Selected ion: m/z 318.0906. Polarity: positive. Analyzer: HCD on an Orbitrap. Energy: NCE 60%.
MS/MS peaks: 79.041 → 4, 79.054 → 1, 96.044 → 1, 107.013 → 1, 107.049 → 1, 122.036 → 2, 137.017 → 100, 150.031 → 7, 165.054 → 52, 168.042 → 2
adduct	[M+H]+
formula	C15H15N3O3S
smiles	COc1cccc(OC)c1C(=O)NC(=S)Nc1cccnc1
